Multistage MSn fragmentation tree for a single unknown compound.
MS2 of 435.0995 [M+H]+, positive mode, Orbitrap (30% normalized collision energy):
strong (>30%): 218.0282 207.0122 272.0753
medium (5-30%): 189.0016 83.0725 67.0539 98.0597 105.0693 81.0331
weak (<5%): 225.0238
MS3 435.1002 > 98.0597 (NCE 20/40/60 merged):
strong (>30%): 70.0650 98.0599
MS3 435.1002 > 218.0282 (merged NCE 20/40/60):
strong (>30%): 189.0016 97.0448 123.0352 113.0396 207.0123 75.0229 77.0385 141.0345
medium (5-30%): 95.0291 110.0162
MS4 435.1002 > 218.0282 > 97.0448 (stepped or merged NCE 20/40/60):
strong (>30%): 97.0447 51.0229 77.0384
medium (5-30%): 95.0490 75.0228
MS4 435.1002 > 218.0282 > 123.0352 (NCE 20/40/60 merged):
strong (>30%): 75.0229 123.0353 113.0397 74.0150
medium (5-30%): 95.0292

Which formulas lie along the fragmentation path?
C18H19F4N2O4S+ -(C13H11F4NO3S)-> C5H8NO+
C18H19F4N2O4S+ -(C10H10F3NO)-> C8H9FNO3S+ -(C2H3NO3S)-> C6H6F+
C18H19F4N2O4S+ -(C10H10F3NO)-> C8H9FNO3S+ -(C5FO)-> C3H9NO2S+
FORMULA	C18H18F4N2O4S
SMILES	COc1ccc(F)cc1S(=O)(=O)N1CCC(COc2cccc(C(F)(F)F)n2)C1
